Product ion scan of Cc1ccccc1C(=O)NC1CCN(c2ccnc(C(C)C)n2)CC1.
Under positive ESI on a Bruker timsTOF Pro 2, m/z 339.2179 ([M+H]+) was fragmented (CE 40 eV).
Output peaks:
> 30 %: m/z 119.050
5–30 %: m/z 91.055,150.103,204.150,339.218
≤ 5 %: m/z 138.103,176.119,202.124
